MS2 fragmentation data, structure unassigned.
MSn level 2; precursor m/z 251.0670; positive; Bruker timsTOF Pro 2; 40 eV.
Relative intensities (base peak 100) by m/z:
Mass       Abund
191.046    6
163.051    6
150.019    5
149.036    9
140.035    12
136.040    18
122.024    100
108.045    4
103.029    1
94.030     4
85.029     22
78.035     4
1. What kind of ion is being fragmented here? [M+H]+
2. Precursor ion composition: C11H11N2O5+
3. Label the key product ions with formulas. 136.040 C7H6NO2+, 122.024 C6H4NO2+, 85.029 C4H5O2+
4. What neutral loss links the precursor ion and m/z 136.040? C4H5NO3
5. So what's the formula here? C11H10N2O5
6. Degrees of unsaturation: 8
7. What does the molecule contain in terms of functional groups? carboxylic acid; lactone; amide; pyridine
8. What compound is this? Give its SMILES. c1(C(=O)NC2COC(=O)C2)ccc(C(=O)O)cn1
